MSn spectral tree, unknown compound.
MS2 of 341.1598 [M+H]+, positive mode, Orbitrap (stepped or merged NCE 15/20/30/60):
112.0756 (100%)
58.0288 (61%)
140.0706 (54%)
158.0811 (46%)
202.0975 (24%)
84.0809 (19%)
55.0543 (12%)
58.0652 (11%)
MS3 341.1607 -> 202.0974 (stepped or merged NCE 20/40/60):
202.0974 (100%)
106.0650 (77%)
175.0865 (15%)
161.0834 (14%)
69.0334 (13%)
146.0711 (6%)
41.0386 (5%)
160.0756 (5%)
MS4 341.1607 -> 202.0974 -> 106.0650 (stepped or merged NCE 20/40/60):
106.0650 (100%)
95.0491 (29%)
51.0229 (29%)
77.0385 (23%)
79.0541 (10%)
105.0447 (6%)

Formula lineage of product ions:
C18H21N4O3+ -(C7H9NO2)-> C11H12N3O+ -(C4H4N2O)-> C7H8N+
{"formula": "C18H20N4O3", "smiles": "CNC(=O)C1(c2nc(-c3ccc(N4CCCC4=O)cc3)no2)CCC1"}
